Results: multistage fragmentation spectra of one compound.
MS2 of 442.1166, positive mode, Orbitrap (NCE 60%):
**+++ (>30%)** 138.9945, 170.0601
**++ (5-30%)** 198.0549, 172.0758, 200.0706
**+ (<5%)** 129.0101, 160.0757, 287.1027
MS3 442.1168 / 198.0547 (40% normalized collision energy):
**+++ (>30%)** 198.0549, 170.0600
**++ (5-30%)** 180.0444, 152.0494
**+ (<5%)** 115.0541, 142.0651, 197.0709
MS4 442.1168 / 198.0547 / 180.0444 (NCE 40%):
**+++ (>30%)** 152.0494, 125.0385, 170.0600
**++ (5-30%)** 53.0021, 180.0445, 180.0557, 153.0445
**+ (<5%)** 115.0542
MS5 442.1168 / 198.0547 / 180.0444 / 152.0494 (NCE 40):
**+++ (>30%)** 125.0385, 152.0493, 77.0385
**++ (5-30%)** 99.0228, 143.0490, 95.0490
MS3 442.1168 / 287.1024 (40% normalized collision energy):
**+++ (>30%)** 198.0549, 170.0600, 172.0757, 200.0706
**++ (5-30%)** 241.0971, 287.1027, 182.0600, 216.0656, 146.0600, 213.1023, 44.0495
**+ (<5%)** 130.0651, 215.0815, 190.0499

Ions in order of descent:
C22H21ClN3O5+, minus C10H13ClN2O3 gives C12H8NO2+, minus H2O gives C12H6NO+, minus CO gives C11H6N+
C22H21ClN3O5+, minus C7H6ClNO gives C15H15N2O4+
Q: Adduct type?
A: [M+H]+
Q: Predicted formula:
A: C22H20ClN3O5
Q: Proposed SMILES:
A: CC(NC(=O)C(Cc1cc(=O)[nH]c2ccccc12)NC(=O)c1ccc(Cl)cc1)C(=O)O
